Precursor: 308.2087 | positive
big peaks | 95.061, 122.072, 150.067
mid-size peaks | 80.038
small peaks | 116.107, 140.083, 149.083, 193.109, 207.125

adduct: [M+H]+
formula: C15H25N5O2
smiles: COCCN1CCCN(C(=O)c2cnc(N(C)C)cn2)CC1
name: 5-[4-(2-methoxyethyl)-1,4-diazepane-1-carbonyl]-N,N-dimethylpyrazin-2-amine
instrument: Bruker timsTOF Pro 2
collision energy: 40 eV
ccs: 173.8
